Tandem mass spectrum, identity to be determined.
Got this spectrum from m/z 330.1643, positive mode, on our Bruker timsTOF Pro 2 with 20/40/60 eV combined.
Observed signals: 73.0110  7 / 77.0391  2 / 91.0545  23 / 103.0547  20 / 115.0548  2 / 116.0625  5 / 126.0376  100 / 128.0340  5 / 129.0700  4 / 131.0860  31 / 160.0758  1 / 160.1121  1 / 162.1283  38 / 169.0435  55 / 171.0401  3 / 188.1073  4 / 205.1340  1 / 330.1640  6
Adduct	[M+H]+
Neutral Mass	329.1562
Formula	C18H23N3OS
Rdbe	9
Smiles	n1c(C)csc1C(C)NC(=O)N(C)CC1(c2ccccc2)CC1
